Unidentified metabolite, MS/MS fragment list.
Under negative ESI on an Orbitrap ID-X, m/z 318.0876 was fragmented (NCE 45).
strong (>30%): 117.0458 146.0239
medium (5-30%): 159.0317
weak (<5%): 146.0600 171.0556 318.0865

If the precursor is [M-H]-, then M = 318.0876 + 1.0073 = 319.0949 Da.
With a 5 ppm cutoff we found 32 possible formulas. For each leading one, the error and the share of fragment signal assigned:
C13H14ClN7O +0.1 ppm, 100%
C12H14N7O2P +0.7 ppm, 100%
C13H13F4N3O2 +1.5 ppm, 100%
C18H13N3O3 -2.6 ppm, 100%
Rather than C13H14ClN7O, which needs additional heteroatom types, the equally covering C18H13N3O3 is selected (-2.6 ppm, RDBE 14).
Top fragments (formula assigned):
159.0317 C9H5NO2-, loss of C9H7N2O
146.0239 C8H4NO2-, loss of C10H8N2O
117.0458 C7H5N2-, loss of C11H7NO3
Cleavage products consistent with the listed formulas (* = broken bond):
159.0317 *C(*)N1C(=O)c2ccccc2C1=O
146.0239 *N1C(=O)c2ccccc2C1=O
117.0458 *Nc1ccccc1C#N
The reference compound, CC(C(=O)Nc1ccccc1C#N)N1C(=O)c2ccccc2C1=O, has the formula C18H13N3O3.
